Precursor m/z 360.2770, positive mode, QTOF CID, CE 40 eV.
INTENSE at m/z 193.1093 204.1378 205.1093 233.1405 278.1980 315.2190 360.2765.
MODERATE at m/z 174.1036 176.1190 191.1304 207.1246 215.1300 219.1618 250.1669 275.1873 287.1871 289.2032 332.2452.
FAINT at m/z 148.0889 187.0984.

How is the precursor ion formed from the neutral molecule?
[M+H]+
Empirical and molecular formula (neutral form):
C20H33N5O
What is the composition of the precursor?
C20H34N5O+
Key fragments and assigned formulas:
315.2190 C18H27N4O+; 278.1980 C14H24N5O+; 250.1669 C12H20N5O+; 233.1405 C12H17N4O+; 207.1246 C10H15N4O+; 205.1093 C10H13N4O+; 193.1093 C9H13N4O+; 174.1036 C10H12N3+
Which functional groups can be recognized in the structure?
amide; tertiary amine; pyrrolidine; pyrimidine
Write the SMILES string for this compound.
Cc1nc(C(=O)N(C)C2CC(C)(C)C2)nc(N2CCC(N(C)C)C2)c1C
